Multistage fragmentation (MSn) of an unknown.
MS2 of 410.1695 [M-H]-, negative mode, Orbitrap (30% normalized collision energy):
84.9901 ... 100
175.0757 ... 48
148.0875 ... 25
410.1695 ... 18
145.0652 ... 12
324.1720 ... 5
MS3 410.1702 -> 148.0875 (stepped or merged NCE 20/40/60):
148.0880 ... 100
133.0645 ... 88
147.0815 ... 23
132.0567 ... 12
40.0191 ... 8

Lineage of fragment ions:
C20H23F3N3O3- -(C12H13F3O3)-> C8H10N3-
- Write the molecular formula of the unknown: C20H24F3N3O3
- Which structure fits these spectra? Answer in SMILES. Cc1c(CCC(=O)NC2(c3cccc(OC(F)(F)F)c3)CCOCC2)cnn1C
